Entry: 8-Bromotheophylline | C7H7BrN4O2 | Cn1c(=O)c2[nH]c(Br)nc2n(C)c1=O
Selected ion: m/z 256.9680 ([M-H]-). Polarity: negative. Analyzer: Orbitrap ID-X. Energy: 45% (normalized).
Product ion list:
m/z	Int.
78.9183	0.42
162.0173	0.02
163.0252	0.04
171.9506	0.13
198.9375	0.02
199.9454	0.80
212.9168	0.03
212.9408	0.04
213.9486	0.02
217.9559	0.05
241.9434	1.00
256.9668	0.54
